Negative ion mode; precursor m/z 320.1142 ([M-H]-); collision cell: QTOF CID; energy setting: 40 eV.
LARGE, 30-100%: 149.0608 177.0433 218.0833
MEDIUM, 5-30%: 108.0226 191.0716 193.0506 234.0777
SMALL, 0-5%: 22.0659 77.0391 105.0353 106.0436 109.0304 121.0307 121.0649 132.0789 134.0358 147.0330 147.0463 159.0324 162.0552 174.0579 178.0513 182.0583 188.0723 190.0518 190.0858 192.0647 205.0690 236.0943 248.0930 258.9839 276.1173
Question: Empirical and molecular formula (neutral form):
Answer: C16H19NO6
Question: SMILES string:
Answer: O=C(O)CC1COCCN1C(=O)c1ccc2c(c1)OCCCO2
